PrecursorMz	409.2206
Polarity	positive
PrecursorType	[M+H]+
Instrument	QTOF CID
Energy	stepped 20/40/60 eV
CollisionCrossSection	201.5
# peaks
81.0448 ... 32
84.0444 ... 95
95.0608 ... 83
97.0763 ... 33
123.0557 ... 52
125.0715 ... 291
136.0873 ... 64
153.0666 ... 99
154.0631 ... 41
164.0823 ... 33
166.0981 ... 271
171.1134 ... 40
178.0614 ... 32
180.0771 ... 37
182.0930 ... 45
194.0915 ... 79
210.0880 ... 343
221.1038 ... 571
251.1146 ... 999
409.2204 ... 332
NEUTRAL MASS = 408.2121
PRECURSOR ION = C18H29N6O5+
FRAGMENTS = 251.1146 C11H15N4O3+; 221.1038 C10H13N4O2+; 125.0715 C6H9N2O+
FORMULA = C18H28N6O5
RDBE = 8
GROUPS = methoxy; tertiary amine; carbamate; piperazine; imidazole; pyrimidine
SMILES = CCOC(=O)N1CCN(Cc2nc3c(c(=O)n(C)c(=O)n3C)n2CCOC)CC1
